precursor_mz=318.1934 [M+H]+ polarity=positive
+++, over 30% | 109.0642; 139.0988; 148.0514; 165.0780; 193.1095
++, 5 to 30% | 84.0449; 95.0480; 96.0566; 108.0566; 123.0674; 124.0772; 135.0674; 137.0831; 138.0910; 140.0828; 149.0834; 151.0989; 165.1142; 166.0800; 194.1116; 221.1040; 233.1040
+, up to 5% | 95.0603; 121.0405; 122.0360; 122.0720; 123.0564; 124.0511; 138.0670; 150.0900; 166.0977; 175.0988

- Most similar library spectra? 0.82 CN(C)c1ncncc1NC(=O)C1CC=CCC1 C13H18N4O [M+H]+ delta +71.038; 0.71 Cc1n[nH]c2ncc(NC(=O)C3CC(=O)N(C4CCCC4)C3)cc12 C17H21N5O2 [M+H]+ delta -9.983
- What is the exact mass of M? 317.1852
- Identify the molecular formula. C16H23N5O2
- Major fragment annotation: 193.1095 C9H13N4O+; 165.0780 C7H9N4O+; 139.0988 C6H11N4+
- Proposed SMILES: CN(C)c1ncncc1NC(=O)C1CC(=O)N(C2CCCC2)C1
- Instrument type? Bruker timsTOF Pro 2
- Energy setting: 60 eV
- Collision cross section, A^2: 176.7
